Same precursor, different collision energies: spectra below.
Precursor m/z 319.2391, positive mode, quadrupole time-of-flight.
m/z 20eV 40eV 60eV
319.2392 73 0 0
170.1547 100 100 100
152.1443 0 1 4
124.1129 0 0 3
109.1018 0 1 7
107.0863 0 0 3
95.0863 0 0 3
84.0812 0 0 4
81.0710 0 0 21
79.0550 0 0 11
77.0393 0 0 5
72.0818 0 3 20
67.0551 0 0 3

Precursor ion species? [M+H]+
Formula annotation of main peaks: 170.1547 C10H20NO+; 81.0710 C6H9+; 79.0550 C6H7+; 72.0818 C4H10N+
Which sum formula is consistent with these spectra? C19H30N2O2
Structural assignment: Cc1cc(NC(=O)C(C)N2CCCC(CCO)CC2)ccc1C
